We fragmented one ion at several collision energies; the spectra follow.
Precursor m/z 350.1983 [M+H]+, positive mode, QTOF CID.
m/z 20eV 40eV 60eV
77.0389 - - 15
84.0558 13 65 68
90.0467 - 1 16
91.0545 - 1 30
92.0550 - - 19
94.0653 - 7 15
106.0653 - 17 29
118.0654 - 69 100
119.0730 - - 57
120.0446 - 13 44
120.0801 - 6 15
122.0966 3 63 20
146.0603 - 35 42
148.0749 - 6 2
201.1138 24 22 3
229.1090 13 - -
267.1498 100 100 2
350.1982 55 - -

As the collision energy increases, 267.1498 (C17H19N2O+) gives way to 118.0654 (C8H8N+) as the dominant ion.
Peak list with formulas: 267.1498 C17H19N2O+; 229.1090 C12H13N4O+; 201.1138 C11H13N4+; 146.0603 C9H8NO+; 122.0966 C8H12N+; 120.0446 C7H6NO+; 119.0730 C8H9N+; 118.0654 C8H8N+. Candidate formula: C20H23N5O. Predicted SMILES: CCN(C(=O)Cc1ccc(NCc2ncnn2C)cc1)c1ccccc1.
